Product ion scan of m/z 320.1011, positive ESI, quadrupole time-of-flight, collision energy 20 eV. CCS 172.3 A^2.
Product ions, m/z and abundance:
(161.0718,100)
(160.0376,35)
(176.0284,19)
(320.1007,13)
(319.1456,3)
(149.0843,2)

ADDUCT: [M+H]+
FORMULA: C16H12F3N3O
SMILES: Fc1cc(F)c(NCc2nnc(Cc3ccccc3)o2)cc1F
NAME: N-[(5-benzyl-1,3,4-oxadiazol-2-yl)methyl]-2,4,5-trifluoroaniline
